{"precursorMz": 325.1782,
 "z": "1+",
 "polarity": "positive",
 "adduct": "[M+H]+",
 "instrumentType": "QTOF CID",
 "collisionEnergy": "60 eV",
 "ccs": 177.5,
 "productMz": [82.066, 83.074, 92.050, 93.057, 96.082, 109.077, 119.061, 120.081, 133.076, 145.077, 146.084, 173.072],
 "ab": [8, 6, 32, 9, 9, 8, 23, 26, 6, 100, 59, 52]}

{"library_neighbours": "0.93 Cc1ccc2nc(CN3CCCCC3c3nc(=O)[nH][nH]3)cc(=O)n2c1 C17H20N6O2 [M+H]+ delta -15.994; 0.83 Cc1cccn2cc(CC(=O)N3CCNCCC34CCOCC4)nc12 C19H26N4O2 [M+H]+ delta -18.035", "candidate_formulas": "C17H20N6O (+3.3 ppm), C17H28N2S2 (+4.7 ppm), C13H26ClFN4O2 (-5.9 ppm); 33 CHNOPSFCl formulas within 10 ppm", "formula": "C17H20N6O", "smiles": "Cc1ccc2nc(CN3CCCCC3c3nnc[nH]3)cc(=O)n2c1"}
